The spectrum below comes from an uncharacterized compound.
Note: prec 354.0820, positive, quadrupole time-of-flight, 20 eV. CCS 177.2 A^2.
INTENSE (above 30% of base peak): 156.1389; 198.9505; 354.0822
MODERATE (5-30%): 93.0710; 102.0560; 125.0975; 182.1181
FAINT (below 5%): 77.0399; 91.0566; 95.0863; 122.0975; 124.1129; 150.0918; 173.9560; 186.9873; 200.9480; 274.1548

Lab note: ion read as [M+H]+, so M = 354.0820 - 1.0073 = 353.0747 Da.
Allowing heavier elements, C15H20BrN3O2 fits at +2.4 ppm (RDBE 7).
What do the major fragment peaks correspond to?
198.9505 C6H4BrN2O+, loss of C9H17NO
182.1181 C10H16NO2+, loss of C5H5BrN2
156.1389 C9H18NO+, loss of C6H3BrN2O
150.0918 C9H12NO+, loss of C6H9BrN2O
125.0975 C8H13O+, loss of C7H8BrN3O
124.1129 C8H14N+, loss of C7H7BrN2O2
122.0975 C8H12N+, loss of C7H9BrN2O2
95.0863 C7H11+, loss of C8H10BrN3O2
93.0710 C7H9+, loss of C8H12BrN3O2
Fragment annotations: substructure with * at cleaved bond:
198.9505 *C(=O)Nc1ccncc1Br
182.1181 *C(=O)N(C)C1CC(OC)C12CCC2
156.1389 *N(C)C1CC(OC)C12CCC2
150.0918 *C(=O)N(C)C1CC(*)C12CCC2
We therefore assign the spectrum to COC1CC(N(C)C(=O)Nc2ccncc2Br)C12CCC2, a compound of formula C15H20BrN3O2.
